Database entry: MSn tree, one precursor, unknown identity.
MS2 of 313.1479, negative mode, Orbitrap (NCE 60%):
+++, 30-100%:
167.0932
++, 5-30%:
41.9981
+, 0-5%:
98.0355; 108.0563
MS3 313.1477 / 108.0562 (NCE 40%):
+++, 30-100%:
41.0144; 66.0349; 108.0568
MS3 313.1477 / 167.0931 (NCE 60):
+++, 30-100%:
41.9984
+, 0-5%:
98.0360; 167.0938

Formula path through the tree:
C14H19F2N4O2-, minus C9H13F2NO2 gives C5H6N3-
C14H19F2N4O2-, minus C7H8F2O gives C7H11N4O-
1. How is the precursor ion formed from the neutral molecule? [M-H]-
2. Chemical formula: C14H20F2N4O2
3. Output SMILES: O=C(C1CCC(F)(F)CC1)N1CCCC(c2nc(=O)[nH][nH]2)C1
